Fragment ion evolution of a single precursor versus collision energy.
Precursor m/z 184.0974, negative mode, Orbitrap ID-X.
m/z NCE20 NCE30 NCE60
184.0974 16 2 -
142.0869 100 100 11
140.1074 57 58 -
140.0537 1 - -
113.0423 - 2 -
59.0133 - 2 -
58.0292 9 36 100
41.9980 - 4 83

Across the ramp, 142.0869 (C7H12NO2-) is the base peak at the low end and 58.0292 (C2H4NO-) at the high end.
Q: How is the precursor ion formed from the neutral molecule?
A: [M-H]-
Q: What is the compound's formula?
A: C9H15NO3
Q: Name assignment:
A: 1-Acetyl-2-piperidineacetic Acid
Q: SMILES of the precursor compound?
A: CC(=O)N1CCCCC1CC(=O)O
